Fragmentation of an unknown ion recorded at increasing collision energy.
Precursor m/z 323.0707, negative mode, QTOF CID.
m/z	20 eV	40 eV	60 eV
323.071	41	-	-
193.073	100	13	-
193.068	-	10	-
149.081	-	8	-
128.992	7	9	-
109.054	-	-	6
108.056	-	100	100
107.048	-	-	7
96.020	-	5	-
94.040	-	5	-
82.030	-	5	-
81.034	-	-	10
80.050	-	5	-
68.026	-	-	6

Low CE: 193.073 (C8H9N4O2-) most intense. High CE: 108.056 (C5H6N3-) most intense.
Q: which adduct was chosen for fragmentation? [M-H]-. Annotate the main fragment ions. 193.073 C8H9N4O2-; 108.056 C5H6N3-. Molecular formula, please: C14H14ClFN4O2. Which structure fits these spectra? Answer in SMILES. O=C(NCC1CCC(c2ncn[nH]2)O1)c1c(F)cccc1Cl.
